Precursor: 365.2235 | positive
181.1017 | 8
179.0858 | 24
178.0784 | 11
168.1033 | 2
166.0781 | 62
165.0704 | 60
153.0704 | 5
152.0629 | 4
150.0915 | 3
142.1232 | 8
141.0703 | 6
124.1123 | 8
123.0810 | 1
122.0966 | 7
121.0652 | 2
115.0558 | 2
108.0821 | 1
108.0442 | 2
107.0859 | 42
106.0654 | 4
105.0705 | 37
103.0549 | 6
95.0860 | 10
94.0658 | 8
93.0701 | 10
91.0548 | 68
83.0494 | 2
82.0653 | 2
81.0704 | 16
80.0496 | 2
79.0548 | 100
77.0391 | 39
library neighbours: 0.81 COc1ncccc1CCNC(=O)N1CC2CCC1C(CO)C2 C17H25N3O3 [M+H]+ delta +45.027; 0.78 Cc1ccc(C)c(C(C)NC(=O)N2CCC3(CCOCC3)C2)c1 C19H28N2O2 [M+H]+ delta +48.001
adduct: [M+H]+
neutral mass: 364.2151
candidate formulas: C16H28N8S (+1.3 ppm), C23H28N2O2 (+3.1 ppm), C15H29F5N2O2 (+3.6 ppm), C15H33ClN6S (-3.8 ppm), C18H34FO4P (-4.5 ppm); 34 CHNOPSFCl formulas within 10 ppm
formula: C23H28N2O2
diagnostic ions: 91.0548 = benzyl/tropylium; 77.0391 = phenyl
smiles: O=C(NCCc1cccc(-c2ccccc2)c1)N1CC2CCC1C(CO)C2
name: N-(2-{[1,1'-biphenyl]-3-yl}ethyl)-6-(hydroxymethyl)-2-azabicyclo[2.2.2]octane-2-carboxamide
instrument: Bruker timsTOF Pro 2
collision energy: 60 eV
ccs: 184.1
